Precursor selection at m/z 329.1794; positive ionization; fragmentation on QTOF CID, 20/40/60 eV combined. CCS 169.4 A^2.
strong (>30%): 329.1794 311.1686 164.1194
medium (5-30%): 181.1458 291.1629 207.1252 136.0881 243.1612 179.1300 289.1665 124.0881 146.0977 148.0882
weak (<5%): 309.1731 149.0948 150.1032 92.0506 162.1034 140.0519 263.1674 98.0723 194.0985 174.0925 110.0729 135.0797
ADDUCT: [M+H]+
FORMULA: C15H22F2N4O2
SMILES: CCc1nc(C2CCN(C(=O)C(F)(F)C3(O)CCC3)CC2)n[nH]1
NAME: 1-[4-(5-ethyl-1H-1,2,4-triazol-3-yl)piperidin-1-yl]-2,2-difluoro-2-(1-hydroxycyclobutyl)ethan-1-one
